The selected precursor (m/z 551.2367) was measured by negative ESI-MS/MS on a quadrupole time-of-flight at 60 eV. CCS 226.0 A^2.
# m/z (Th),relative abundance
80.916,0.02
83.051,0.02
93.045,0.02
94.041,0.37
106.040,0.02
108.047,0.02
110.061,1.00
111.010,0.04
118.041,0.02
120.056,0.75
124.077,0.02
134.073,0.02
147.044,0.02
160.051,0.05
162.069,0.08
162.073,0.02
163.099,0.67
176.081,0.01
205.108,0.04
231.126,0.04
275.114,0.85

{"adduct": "[2M-H]-", "formula": "C13H16N4O3", "fragments": "275.114 C13H15N4O3-, 120.056 C6H6N3-, 110.061 C6H8NO-", "rdbe": "8", "smiles": "O=C(O)C1CC1C(=O)N1CCN(c2cccnn2)CC1"}
